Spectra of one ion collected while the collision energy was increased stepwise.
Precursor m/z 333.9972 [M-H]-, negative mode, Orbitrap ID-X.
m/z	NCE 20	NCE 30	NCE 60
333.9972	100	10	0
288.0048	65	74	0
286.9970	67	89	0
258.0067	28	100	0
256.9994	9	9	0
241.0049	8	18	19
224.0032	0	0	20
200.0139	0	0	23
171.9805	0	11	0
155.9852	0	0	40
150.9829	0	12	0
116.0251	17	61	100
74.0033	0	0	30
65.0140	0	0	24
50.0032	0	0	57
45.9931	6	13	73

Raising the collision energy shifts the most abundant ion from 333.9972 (C12H5ClN5O5-) to 116.0251 (C6H2N3-).
Which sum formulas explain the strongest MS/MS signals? 288.0048 C12H5ClN4O3-, 286.9970 C12H4ClN4O3-, 258.0067 C12H5ClN3O2-, 241.0049 C12H4ClN3O-, 155.9852 C6H3ClNO2-, 116.0251 C6H2N3-, 74.0033 C5N-, 45.9931 NO2-
Candidate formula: C12H6ClN5O5
2D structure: O=[N+]([O-])c1cc(Nc2ccc3nonc3c2[N+](=O)[O-])ccc1Cl
Which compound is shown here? HIF-2alpha-IN-3
